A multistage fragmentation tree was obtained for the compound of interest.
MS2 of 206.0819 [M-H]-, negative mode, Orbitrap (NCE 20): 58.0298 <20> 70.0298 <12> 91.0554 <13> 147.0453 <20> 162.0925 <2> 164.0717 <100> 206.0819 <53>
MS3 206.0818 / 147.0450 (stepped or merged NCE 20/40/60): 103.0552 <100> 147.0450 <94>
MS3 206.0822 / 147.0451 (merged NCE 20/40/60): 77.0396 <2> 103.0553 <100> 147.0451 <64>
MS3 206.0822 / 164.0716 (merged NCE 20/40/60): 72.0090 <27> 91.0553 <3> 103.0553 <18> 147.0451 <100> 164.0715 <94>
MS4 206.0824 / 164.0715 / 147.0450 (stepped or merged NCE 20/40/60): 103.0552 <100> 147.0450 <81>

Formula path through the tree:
C11H12NO3-, minus C2H5NO gives C9H7O2-
C11H12NO3-, minus C2H5NO gives C9H7O2-
C11H12NO3-, minus C2H2O gives C9H10NO2-, minus H3N gives C9H7O2-
Q: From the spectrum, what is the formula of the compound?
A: C11H13NO3
Q: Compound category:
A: Amino acids, peptides, and analogues
Q: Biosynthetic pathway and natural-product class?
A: Amino acids and Peptides > Small peptides > Dipeptides
Q: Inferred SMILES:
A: CC(=O)NC(Cc1ccccc1)C(=O)O
Q: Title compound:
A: N-Acetyl-DL-phenylalanine
